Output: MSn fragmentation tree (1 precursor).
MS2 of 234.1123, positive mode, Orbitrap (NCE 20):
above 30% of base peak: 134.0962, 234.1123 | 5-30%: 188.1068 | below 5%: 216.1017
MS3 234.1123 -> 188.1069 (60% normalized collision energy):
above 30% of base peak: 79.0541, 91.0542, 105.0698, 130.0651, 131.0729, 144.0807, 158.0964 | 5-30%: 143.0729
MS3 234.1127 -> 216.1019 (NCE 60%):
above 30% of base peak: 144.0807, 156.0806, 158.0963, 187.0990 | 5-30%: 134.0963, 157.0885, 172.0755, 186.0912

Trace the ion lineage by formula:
C13H16NO3+ -(CH2O2)-> C12H14NO+
C13H16NO3+ -(H2O)-> C13H14NO2+
1. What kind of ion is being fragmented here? [M+H]+
2. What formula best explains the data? C13H15NO3
3. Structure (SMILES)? Cc1ccc(N2CC(C(=O)O)CC2=O)cc1C
